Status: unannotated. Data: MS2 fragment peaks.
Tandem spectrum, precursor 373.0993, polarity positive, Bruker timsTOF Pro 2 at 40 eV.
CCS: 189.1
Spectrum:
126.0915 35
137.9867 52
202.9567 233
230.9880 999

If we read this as [M+H]+, the neutral should be 373.0993 - 1.0073 = 372.0920 Da.
Accurate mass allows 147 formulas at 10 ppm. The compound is C16H21ClN2O4S (+2.6 ppm, 7 rings plus double bonds).
Key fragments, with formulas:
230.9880 C9H8ClO3S+, loss of C7H14N2O
202.9567 C7H4ClO3S+, loss of C9H18N2O
126.0915 C7H12NO+, loss of C9H10ClNO3S
Annotated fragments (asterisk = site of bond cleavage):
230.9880 *C(=O)c1cc(S(=O)(=O)CC)ccc1Cl
202.9567 *C(=O)c1cc(S(*)(=O)=O)ccc1Cl
126.0915 *CC1OCCN(C)C1C*
Match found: C16H21ClN2O4S / CCS(=O)(=O)c1ccc(Cl)c(C(=O)N2CC3OCCN(C)C3C2)c1
